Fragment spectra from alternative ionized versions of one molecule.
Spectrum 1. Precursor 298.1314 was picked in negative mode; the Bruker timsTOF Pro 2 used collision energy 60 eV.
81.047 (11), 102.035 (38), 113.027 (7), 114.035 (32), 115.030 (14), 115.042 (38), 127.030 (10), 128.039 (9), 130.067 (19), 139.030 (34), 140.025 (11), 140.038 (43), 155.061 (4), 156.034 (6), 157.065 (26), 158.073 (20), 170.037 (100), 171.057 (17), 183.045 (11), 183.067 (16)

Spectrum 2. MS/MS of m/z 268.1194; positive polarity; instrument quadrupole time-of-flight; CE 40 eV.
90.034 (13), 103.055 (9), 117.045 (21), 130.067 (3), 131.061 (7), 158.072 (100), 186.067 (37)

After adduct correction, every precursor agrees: 299.1387 from 298.1314 as [M-H]-; 299.1383 from 268.1194 as [M+H-CH3OH]+.
- Give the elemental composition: C15H17N5O2
- Assign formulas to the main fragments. from the [M-H]- precursor, 171.057 C10H7N2O-; 158.073 C9H8N3-; 140.038 C9H4N2-; 139.030 C9H3N2-; 115.030 C7H3N2-
- In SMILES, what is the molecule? COC(C)(C)c1noc(-c2ccc(-c3nnc(C)[nH]3)cc2)n1
